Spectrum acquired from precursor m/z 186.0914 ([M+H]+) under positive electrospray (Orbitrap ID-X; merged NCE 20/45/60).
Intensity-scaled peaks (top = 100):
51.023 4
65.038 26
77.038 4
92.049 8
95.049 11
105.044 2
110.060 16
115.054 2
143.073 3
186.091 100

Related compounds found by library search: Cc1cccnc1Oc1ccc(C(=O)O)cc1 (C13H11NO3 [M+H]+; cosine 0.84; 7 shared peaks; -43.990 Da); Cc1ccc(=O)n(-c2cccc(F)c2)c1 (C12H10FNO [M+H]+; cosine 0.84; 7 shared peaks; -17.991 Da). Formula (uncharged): C12H11NO. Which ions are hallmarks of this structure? 77.038 = phenyl. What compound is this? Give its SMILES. Cc1ccc(=O)n(-c2ccccc2)c1. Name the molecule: Pirfenidone.
